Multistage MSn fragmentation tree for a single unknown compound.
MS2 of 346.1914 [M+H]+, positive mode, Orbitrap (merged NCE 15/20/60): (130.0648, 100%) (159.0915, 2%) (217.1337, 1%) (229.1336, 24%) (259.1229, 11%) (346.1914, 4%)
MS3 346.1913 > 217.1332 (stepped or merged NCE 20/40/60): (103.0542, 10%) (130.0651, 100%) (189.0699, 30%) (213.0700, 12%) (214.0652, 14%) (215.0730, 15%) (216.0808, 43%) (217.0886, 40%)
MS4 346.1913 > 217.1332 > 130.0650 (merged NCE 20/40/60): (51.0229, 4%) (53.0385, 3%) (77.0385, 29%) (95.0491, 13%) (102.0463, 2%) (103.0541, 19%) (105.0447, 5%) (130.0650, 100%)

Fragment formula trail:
C22H24N3O+ -(C9H7N)-> C13H17N2O+ -(C4H9NO)-> C9H8N+
1. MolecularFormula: C22H23N3O
2. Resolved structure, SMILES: CCCC(=O)N(Cc1cccc2[nH]ccc12)Cc1cccc2[nH]ccc12
